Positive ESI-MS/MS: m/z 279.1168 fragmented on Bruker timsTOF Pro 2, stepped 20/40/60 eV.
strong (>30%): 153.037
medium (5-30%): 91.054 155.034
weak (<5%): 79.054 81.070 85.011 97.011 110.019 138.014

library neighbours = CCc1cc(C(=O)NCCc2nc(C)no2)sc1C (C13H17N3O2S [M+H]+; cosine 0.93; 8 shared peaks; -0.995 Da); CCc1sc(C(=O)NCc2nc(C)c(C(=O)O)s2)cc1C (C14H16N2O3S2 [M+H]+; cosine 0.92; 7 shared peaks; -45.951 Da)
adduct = [M+H]+
neutral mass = 278.1089
candidate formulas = C14H18N2O2S (+2.2 ppm), C10H18N2O7 (-6.8 ppm), C15H19O3P (+8.4 ppm); 28 CHNOPSFCl formulas within 10 ppm
formula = C14H18N2O2S
precursor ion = C14H19N2O2S+
smiles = CCc1cc(C(=O)N(C)Cc2cc(C)on2)sc1C
name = 4-ethyl-N,5-dimethyl-N-[(5-methyl-1,2-oxazol-3-yl)methyl]thiophene-2-carboxamide
